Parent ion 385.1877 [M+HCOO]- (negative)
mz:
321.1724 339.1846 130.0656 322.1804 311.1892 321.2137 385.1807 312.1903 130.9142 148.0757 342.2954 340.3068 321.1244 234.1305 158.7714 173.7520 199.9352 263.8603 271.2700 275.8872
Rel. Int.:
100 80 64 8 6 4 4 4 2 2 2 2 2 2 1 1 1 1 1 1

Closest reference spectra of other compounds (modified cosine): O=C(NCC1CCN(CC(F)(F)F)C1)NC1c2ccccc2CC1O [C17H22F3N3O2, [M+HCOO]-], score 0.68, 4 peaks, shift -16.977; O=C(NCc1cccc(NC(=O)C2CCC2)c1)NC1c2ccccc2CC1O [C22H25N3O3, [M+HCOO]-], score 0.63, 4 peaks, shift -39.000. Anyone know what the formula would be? C19H24N4O2. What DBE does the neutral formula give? 10. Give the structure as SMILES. O=C(NCc1ccn(C2CCCC2)n1)NC1c2ccccc2CC1O. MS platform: Bruker timsTOF Pro 2. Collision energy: 20 eV. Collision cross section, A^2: 203.4.
